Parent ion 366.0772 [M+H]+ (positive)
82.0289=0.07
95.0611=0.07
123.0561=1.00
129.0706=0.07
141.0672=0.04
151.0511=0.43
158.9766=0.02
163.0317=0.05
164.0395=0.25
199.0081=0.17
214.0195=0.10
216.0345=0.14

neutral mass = 365.0698
candidate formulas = C16H8F5N5 (-0.2 ppm), C17H17Cl2N3O2 (+0.4 ppm), C15H22Cl2NO3P (-4.1 ppm), C12H19N3O6S2 (-4.4 ppm), C17H12N5O3P (+5.9 ppm); 129 CHNOPSFCl formulas within 10 ppm
formula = C17H17Cl2N3O2
precursor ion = C17H18Cl2N3O2+
fragments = 164.0395 C10H9Cl+; 151.0511 C7H7N2O2+; 123.0561 C6H7N2O+
groups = amide, benzene ring, aryl chloride
smiles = c12cc(Cl)c(Cl)cc1CCN(C(=O)c1nc(C)c(C)[nH]c1=O)C2C
name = 3-(6,7-dichloro-1-methyl-1,2,3,4-tetrahydroisoquinoline-2-carbonyl)-5,6-dimethyl-1,2-dihydropyrazin-2-one
instrument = Bruker timsTOF Pro 2
collision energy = 40 eV
ccs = 186.2
